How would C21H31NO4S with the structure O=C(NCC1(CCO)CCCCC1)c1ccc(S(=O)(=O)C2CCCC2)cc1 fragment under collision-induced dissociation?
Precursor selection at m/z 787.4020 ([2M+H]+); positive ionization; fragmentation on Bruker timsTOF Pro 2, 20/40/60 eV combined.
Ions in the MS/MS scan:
Abundant, 30-100%: m/z 394.206 [C21H32NO4S+]
Less abundant, 5-30%: m/z 237.059 [C12H13O3S+]	376.195 [C21H30NO3S+]
Low abundance, 0-5%: m/z 254.085 [C12H16NO3S+]
